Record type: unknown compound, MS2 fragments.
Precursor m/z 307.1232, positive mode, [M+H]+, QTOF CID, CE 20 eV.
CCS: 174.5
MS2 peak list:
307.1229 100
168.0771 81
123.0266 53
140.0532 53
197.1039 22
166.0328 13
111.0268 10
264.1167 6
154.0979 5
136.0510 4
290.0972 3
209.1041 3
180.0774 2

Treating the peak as [M+H]+ leaves a neutral of 307.1232 - 1.0073 = 306.1159 Da.
Accurate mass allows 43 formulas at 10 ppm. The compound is C14H18N4O2S (+2.9 ppm, 8 rings plus double bonds).
Fragment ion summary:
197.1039 C8H13N4O2+, loss of C6H6S
168.0771 C7H10N3O2+, loss of C7H9NS
166.0328 C8H8NOS+, loss of C6H11N3O
140.0532 C7H10NS+, loss of C7H9N3O2
123.0266 C7H7S+, loss of C7H12N4O2
Confirmed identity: N-[1-(2-methoxyethyl)-1H-pyrazol-3-yl]-4H,5H,6H,7H-thieno[3,2-c]pyridine-5-carboxamide, C14H18N4O2S, n1(CCOC)ccc(NC(=O)N2CCc3sccc3C2)n1
